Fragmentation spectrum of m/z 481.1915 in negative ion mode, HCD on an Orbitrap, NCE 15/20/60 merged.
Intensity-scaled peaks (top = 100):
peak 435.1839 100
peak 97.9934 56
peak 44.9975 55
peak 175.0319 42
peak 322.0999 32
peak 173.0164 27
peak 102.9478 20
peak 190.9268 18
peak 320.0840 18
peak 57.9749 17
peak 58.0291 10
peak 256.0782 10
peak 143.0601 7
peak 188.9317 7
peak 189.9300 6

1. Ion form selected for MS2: [M+HCOO]-
2. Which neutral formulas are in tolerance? C24H28N4O2S (0.0 ppm), C22H22F2N8 (-0.6 ppm), C17H34F2O8S (-2.2 ppm); 85 CHNOPSFCl formulas within 5 ppm
3. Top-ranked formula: C24H28N4O2S
4. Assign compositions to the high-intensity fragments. 435.1839 C24H27N4O2S-
5. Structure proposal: Cc1ccc(CNC(=O)c2ccc(-n3ccnc3SCC(=O)NC(C)(C)C)cc2)cc1
